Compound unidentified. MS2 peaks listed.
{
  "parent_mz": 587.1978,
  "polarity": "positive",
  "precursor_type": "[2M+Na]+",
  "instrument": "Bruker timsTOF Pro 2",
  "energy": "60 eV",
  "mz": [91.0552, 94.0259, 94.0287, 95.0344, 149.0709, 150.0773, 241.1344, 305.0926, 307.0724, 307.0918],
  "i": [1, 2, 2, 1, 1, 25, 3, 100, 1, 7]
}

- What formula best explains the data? C13H18N2O3S
- Which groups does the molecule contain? amide; sulfonamide; benzene ring; piperidine
- Which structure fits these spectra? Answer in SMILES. NC(=O)C1CCCN(S(=O)(=O)Cc2ccccc2)C1
